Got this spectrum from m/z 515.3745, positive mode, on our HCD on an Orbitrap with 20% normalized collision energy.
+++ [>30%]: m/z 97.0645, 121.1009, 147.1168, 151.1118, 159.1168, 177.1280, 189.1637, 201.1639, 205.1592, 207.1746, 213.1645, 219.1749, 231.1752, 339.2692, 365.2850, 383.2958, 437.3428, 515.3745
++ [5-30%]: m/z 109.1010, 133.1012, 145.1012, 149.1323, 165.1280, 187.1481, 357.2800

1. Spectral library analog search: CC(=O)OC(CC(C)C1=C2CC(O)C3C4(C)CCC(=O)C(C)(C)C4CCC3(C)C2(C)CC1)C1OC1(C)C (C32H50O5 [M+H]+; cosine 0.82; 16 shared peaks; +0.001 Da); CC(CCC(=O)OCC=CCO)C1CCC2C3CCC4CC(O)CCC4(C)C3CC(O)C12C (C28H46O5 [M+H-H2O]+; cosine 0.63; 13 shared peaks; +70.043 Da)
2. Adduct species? [M+H-H2O]+
3. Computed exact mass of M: 532.3764
4. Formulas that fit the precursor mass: C25H50ClFN8O (-0.4 ppm), C28H48F4N4O (+2.6 ppm), C32H52O6 (+2.6 ppm), C31H53N2O3P (-3.0 ppm), C22H50F2N6O6 (+3.4 ppm); 36 CHNOPSFCl formulas within 5 ppm
5. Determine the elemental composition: C32H52O6
6. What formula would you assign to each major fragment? 383.2958 C26H39O2+; 365.2850 C26H37O+; 339.2692 C24H35O+; 219.1749 C15H23O+; 205.1592 C14H21O+; 201.1639 C15H21+; 151.1118 C10H15O+; 97.0645 C6H9O+
7. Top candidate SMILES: C12CCC3(C)C(C(O)CC4=C(C(C)CC(O)C(OC(C)=O)C(C)(C)O)CCC43C)C1(C)CCC(=O)C2(C)C
8. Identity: alisol A 24-acetate
